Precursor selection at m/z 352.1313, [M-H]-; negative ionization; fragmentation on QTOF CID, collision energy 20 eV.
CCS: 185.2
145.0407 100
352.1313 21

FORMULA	C19H19N3O4
SMILES	O(C)c1ccc(OC)c(NC(=O)CCn2ncc(=O)c3ccccc32)c1
